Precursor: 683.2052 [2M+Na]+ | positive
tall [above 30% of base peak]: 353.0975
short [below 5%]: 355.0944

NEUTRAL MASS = 330.1072
FORMULA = C14H22N2O3S2
INSTRUMENT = Bruker timsTOF Pro 2
COLLISION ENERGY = 20 eV
CCS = 261.4
